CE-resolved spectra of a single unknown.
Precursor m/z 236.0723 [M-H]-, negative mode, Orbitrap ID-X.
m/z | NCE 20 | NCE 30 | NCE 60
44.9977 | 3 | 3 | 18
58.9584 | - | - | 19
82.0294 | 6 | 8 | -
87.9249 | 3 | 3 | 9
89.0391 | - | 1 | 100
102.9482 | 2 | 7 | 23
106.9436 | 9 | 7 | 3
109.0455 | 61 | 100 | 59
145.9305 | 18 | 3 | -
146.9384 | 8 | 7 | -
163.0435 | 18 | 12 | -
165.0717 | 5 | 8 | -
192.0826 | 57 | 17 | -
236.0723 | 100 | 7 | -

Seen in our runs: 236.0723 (C12H11FNO3-) tops the low-energy scan, 89.0391 (C7H5-) tops the high-energy scan.
Formula: C12H12FNO3
Smiles: Cc1cc(F)cc(C(=O)NC2(C(=O)O)CC2)c1
